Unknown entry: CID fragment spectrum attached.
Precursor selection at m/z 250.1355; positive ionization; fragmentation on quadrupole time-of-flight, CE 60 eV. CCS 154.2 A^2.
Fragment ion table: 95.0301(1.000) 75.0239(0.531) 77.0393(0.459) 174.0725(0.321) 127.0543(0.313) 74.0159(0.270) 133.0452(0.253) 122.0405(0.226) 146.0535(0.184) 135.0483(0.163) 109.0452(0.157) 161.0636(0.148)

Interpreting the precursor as [M+H]+ gives M = 250.1355 - 1.0073, i.e. 249.1282 Da.
Within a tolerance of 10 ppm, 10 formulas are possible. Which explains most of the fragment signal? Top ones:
C13H16FN3O +1.9 ppm, 100%
C16H15N3 +6.5 ppm, 39%
C13H19N3S -7.0 ppm, 39%
C6H13F2N9 +8.1 ppm, 87%
Of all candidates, C13H16FN3O explains the product ions best (+1.9 ppm, RDBE 7).
Product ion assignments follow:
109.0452 C7H6F+, loss of C6H11N3O; fluorobenzyl
95.0301 C6H4F+, loss of C7H13N3O
Substructure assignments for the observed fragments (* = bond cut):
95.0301 *c1ccccc1F
Best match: 1-[1-(2-fluorophenyl)-1H-1,2,3-triazol-4-yl]-2-methylbutan-2-ol (C13H16FN3O), SMILES CCC(C)(O)Cc1cn(-c2ccccc2F)nn1
Stereochemistry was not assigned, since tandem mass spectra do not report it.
